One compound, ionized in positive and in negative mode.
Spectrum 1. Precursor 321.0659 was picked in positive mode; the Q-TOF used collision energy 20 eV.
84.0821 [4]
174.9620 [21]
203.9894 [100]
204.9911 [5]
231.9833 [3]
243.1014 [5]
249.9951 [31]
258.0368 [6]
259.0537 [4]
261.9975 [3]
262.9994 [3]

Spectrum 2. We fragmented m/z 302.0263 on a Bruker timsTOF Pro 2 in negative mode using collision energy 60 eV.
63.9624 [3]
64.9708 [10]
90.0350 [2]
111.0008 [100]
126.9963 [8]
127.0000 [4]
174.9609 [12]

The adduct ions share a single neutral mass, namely 303.0321 from 321.0659 as [M+NH4]+; 303.0336 from 302.0263 as [M-H]-.
Deduce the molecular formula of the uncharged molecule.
C12H14ClNO4S
Product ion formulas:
from the [M+NH4]+ precursor, 258.0368 C11H13ClNO2S+; 249.9951 C8H9ClNO4S+; 203.9894 C7H7ClNO2S+; 174.9620 C6H4ClO2S+; 84.0821 C5H10N+
SMILES:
O=C(O)CN(CC1CC1)S(=O)(=O)c1cccc(Cl)c1
